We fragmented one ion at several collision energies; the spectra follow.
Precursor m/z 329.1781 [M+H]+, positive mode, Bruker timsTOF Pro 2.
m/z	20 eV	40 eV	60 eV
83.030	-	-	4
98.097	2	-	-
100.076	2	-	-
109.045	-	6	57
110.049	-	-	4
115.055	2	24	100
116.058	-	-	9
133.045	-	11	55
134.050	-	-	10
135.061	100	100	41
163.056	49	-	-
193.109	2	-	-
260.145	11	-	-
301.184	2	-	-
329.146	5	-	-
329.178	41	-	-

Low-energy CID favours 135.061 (C9H8F+), whereas high-energy CID favours 115.055 (C9H7+).
Write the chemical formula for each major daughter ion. 260.145 C16H19FNO+, 163.056 C10H8FO+, 135.061 C9H8F+, 133.045 C9H6F+, 115.055 C9H7+, 109.045 C7H6F+
From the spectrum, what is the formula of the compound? C18H21FN4O
Write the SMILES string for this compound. C1(Cn2cncn2)CCN(C(=O)C2(c3ccccc3F)CC2)CC1
